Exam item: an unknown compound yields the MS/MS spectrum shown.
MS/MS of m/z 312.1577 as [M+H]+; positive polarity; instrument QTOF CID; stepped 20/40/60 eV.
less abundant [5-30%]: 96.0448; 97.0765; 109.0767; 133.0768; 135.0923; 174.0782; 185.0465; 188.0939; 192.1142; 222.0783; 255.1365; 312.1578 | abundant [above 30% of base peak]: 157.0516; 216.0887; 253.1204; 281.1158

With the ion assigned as [M+H]+, the free molecule has mass 312.1577 - 1.0073 = 311.1504.
Searched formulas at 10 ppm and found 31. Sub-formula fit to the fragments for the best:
C15H17N7O +3.1 ppm, 100%
C11H22FN3O6 +3.7 ppm, 76%
C14H21N3O5 +7.4 ppm, 86%
Formula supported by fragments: C15H17N7O, +3.1 ppm, RDBE 11.
Taking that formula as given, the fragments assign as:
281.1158 C14H13N6O+, loss of methylamine (CH5N)
253.1204 C13H13N6+, loss of C2H5NO
216.0887 C10H10N5O+, loss of C5H8N2
192.1142 C10H14N3O+, loss of C5H4N4
157.0516 C8H5N4+, loss of C7H13N3O
133.0768 C8H9N2+, loss of C7H9N5O
109.0767 C6H9N2+, loss of C9H9N5O
97.0765 C5H9N2+, loss of C10H9N5O
96.0448 C5H6NO+, loss of C10H12N6
Hence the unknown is Cc1c(C2C(Nc3cnc(C#N)cn3)CC(=O)N2C)cnn1C, corresponding to C15H17N7O.
